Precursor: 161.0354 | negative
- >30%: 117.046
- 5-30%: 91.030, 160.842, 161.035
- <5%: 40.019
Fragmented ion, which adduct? [M-H]-
Identify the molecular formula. C8H6N2O2
Which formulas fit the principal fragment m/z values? 117.046 C7H5N2-
Functional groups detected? carboxylic acid; pyridine; imidazole
SMILES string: O=C(O)c1cccc2nccn12
Instrument: Orbitrap ID-X
Collision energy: merged NCE 20/30/60
